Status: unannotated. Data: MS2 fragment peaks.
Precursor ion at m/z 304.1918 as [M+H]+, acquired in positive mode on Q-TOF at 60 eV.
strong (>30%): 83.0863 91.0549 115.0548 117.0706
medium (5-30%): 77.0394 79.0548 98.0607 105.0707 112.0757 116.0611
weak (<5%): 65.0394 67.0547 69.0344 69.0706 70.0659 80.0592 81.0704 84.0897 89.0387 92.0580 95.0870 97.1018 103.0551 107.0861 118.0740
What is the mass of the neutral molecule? 303.1834. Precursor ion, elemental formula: C18H26NO3+. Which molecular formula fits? C18H25NO3. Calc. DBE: 7. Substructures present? carboxylic acid, amide, benzene ring. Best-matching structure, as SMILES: O=C(N1CCC1c1ccccc1)C(C)(CC(=O)O)CC(C)C.
